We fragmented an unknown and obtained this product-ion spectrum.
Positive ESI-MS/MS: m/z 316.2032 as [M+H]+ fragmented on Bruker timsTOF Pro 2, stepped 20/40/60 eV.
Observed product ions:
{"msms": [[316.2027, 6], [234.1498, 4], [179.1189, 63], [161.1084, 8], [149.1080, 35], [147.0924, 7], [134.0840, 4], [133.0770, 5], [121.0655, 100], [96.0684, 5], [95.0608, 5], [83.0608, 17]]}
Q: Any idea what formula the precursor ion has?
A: C18H26N3O2+
Q: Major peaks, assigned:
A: 179.1189 C10H15N2O+, 161.1084 C10H13N2+, 149.1080 C9H13N2+, 121.0655 C8H9O+, 83.0608 C4H7N2+
Q: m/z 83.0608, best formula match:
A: C4H7N2+
Q: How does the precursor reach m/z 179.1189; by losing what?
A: C8H11NO
Q: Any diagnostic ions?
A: 121.0655 = methoxybenzyl
Q: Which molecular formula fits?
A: C18H25N3O2
Q: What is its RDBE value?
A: 8
Q: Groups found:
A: methoxy, secondary amine, benzene ring, imidazole
Q: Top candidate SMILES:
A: c1cc(CNC(c2nccn2C)C2CCOCC2)ccc1OC
